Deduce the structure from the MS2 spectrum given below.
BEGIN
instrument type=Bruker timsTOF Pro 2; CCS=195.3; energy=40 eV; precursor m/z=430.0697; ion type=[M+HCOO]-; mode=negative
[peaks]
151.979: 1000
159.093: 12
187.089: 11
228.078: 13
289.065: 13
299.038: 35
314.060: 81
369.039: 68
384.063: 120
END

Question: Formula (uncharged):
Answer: C16H14F3N3O3S
Question: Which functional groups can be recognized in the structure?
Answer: amide, carbamate, benzene ring, thiazole, trifluoromethyl
Question: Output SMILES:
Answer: CC(NC(=O)c1csc(C(F)(F)F)n1)c1cccc(N2CCOC2=O)c1
Question: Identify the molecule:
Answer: N-{1-[3-(2-oxo-1,3-oxazolidin-3-yl)phenyl]ethyl}-2-(trifluoromethyl)-1,3-thiazole-4-carboxamide
